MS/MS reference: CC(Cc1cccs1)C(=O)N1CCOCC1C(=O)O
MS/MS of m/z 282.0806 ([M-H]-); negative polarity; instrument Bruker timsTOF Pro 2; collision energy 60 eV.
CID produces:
**faint (up to 5%)** 123.032 [C6H5NO2-], 169.033, 93.034 [C6H5O-]
**moderate (5 to 30%)** 109.012 [C6H5S-], 123.028 [C7H7S-], 96.004 [C5H4S-], 178.033 [C9H8NOS-]
**intense (over 30%)** 125.043 [C7H9S-], 82.996 [C4H3S-]
